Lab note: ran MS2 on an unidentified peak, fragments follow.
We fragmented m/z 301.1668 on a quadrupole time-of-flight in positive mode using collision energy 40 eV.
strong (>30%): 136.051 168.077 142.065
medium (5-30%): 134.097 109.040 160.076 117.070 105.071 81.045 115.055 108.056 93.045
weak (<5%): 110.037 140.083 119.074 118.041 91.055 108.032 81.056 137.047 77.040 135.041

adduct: [M+H]+
neutral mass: 300.1586
precursor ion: C16H21N4O2+
formula: C16H20N4O2
smiles: COCCn1cc(NC(=O)N2CCc3ccccc3C2)cn1
